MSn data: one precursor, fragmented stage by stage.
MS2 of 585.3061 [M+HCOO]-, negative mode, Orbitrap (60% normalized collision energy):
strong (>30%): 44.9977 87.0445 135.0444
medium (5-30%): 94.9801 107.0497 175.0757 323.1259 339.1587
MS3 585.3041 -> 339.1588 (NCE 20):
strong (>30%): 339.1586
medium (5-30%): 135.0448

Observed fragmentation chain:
C33H45O9- -(C12H22O5)-> C21H23O4-
1. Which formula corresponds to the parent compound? C32H44O7
2. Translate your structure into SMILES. C1(O)CC2(C)C(CC3OC(C4CCCCC4)OC32C(=O)COC(=O)C(C)C)C2CCC3=CC(=O)C=CC3(C)C12
3. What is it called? Ciclesonide
